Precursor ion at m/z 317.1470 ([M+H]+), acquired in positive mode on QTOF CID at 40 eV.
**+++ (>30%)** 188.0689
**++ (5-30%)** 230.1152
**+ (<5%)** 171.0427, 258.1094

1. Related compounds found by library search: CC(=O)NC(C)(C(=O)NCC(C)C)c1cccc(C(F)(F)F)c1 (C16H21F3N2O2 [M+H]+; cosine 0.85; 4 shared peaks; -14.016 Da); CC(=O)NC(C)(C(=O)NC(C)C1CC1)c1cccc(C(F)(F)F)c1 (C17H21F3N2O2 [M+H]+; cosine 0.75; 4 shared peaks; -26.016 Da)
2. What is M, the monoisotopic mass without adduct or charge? 316.1399
3. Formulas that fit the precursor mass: C13H16N8O2 (+0.3 ppm), C15H19F3N2O2 (-0.4 ppm), C10H17FN8O3 (-3.3 ppm), C14H25N2O2PS (+7.2 ppm), C9H22ClFN6O3 (-9.1 ppm); 41 CHNOPSFCl formulas within 10 ppm
4. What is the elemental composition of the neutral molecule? C15H19F3N2O2
5. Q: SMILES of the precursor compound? CCCNC(=O)C(C)(NC(C)=O)c1cccc(C(F)(F)F)c1
